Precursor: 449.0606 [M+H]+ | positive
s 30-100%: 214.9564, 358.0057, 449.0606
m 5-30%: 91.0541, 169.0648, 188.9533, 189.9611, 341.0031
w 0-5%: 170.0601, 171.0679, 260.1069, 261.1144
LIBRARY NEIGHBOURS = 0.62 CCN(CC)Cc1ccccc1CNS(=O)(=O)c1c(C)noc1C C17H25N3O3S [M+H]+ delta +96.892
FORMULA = C22H17BrN4O2
PRECURSOR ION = C22H18BrN4O2+
FRAGMENTS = 358.0057 C15H11BrN4O2+, 214.9564 C5H4BrN4O+, 91.0541 C7H7+
GROUPS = benzene ring; aryl bromide
SMILES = O=c1[nH]ncc(NN=Cc2c(OCc3ccccc3)ccc3ccccc23)c1Br
INSTRUMENT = Orbitrap ID-X
COLLISION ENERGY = 20% (normalized)
